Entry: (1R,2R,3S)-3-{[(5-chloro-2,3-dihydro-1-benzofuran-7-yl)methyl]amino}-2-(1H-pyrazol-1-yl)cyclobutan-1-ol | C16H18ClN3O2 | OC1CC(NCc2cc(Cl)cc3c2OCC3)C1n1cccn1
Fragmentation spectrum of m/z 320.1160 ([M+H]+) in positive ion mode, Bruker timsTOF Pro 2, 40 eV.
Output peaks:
77.039 3 C6H5+
103.054 12 C8H7+
132.057 4
139.031 35 C8H8Cl+
167.026 100 C9H8ClO+
